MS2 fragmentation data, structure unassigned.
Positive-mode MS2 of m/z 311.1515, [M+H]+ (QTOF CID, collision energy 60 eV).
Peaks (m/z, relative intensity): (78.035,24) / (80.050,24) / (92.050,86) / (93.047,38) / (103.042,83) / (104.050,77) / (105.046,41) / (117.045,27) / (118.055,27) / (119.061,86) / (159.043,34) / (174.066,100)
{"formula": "C17H18N4O2", "smiles": "CCOc1ccc(NC(=O)c2cnn(C)c2-n2cccc2)cc1", "name": "N-(4-ethoxyphenyl)-1-methyl-5-(1H-pyrrol-1-yl)-1H-pyrazole-4-carboxamide"}
